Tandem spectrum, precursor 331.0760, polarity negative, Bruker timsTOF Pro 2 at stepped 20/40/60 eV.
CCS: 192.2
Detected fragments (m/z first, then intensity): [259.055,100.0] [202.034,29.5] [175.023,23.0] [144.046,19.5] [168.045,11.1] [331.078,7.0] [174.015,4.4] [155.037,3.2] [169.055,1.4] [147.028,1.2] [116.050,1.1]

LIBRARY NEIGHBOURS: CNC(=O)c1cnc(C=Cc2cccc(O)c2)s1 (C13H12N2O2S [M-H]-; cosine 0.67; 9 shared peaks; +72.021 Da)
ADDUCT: [M-H]-
FORMULA: C16H16N2O4S
FRAGMENTS: 259.055 C13H11N2O2S-; 202.034 C11H8NOS-
SMILES: CNC(=O)c1cnc(C=Cc2cccc(OC(C)C(=O)O)c2)s1
